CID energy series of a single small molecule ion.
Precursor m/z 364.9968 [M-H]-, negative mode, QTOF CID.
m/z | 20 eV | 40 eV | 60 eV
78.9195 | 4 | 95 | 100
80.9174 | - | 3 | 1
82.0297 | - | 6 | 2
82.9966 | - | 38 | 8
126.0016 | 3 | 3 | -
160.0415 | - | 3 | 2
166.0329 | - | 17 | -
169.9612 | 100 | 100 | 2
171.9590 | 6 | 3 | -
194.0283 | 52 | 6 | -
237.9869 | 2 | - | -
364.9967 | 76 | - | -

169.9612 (C6H5BrN-) is most intense at low collision energy but is overtaken by 78.9195 (Br-) at high collision energy.
formula: C15H15BrN2O2S
smiles: O=C(CCCNC(=O)c1ccsc1)Nc1ccc(Br)cc1
